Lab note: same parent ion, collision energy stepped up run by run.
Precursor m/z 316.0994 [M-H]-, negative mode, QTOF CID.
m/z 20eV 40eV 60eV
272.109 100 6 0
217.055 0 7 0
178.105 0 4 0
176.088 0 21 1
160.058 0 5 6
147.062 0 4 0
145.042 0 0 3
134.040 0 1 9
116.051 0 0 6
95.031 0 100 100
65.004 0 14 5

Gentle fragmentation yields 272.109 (C16H15FNO2-) as the main ion, while stronger fragmentation makes 95.031 (C6H4F-) the main ion.
Question: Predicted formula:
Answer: C17H16FNO4
Question: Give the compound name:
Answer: 5-{[cyclopropyl(4-fluorophenyl)methyl](methyl)carbamoyl}furan-3-carboxylic acid
Question: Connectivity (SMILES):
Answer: c1cc(F)ccc1C(C1CC1)N(C)C(=O)c1cc(C(=O)O)co1
